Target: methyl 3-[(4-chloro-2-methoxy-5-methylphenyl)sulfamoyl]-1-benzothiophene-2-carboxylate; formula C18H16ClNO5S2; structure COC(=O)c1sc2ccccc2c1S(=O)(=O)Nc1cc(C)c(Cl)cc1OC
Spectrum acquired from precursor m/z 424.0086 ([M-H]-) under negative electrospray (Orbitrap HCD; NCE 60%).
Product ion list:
medium, 5–30 %: 134.0064 163.0216 191.0165 286.0092 298.9805. large, > 30 %: 133.0111 270.0143 314.0042.
